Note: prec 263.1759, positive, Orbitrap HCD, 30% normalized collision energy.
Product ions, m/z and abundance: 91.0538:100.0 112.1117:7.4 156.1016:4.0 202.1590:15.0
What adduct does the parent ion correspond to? [M+H]+
Which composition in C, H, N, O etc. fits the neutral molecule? C15H22N2O2
SMILES: CC1(C)CC(N)CN(C(=O)OCc2ccccc2)C1
